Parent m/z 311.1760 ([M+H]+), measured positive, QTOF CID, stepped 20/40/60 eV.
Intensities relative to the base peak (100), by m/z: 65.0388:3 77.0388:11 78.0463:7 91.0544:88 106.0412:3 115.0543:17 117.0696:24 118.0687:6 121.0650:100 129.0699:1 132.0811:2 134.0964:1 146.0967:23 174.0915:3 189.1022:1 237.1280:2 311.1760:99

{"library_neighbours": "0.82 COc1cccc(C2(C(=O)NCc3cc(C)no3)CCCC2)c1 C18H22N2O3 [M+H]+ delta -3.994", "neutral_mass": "310.1681", "candidate_formulas": "C19H22N2O2 (+1.9 ppm), C9H20F2N8O2 (+3.2 ppm), C13H24F2N2O4 (-5.4 ppm), C15H28ClFO3 (-7.7 ppm), C16H26N2O2S (-8.9 ppm); 26 CHNOPSFCl formulas within 10 ppm", "formula": "C19H22N2O2", "smiles": "COc1cccc(CNC(=O)CNC2(c3ccccc3)CC2)c1"}
